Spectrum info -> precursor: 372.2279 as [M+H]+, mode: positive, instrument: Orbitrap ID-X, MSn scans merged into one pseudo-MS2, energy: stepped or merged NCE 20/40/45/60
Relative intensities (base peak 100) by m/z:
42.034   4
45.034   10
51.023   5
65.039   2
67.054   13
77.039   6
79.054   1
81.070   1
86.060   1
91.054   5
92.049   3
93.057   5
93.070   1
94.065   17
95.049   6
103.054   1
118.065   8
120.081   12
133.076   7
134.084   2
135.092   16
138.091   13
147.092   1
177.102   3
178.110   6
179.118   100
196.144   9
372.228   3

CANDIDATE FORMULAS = C21H29N3O3 (-0.7 ppm), C18H33ClF3NO (+0.9 ppm), C12H31FN7O3P (-1.0 ppm), C15H30N7O2P (+2.1 ppm); 19 CHNOPSFCl formulas within 5 ppm
FORMULA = C21H29N3O3
FRAGMENTS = 179.118 C10H15N2O+; 135.092 C8H11N2+; 94.065 C6H8N+
RDBE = 9
GROUPS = amide; alcohol; benzene ring; imidazole
SMILES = Cc1nc2c(n1CCO)CCC(NC(=O)Cc1cccc(OC(C)C)c1)C2
